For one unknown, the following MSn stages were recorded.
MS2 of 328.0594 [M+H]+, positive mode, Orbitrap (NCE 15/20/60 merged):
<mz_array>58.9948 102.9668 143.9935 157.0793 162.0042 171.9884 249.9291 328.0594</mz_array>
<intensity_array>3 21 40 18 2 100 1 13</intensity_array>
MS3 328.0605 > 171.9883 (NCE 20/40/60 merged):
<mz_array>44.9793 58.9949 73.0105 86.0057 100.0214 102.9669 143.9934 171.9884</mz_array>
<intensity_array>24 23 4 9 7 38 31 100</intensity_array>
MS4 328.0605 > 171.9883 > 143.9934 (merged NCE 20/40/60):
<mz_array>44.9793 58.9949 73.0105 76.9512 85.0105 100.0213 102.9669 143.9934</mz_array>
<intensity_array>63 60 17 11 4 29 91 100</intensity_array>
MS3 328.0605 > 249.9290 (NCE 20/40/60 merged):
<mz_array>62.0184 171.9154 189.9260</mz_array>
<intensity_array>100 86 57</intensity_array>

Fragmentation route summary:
C13H18N3OS3+ -(C7H12N2S)-> C6H6NOS2+ -(CO)-> C5H6NS2+
Question: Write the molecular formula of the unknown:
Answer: C13H17N3OS3
Question: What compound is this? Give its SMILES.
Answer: Cc1csc(SCC(=O)Nc2nc(C(C)(C)C)cs2)n1
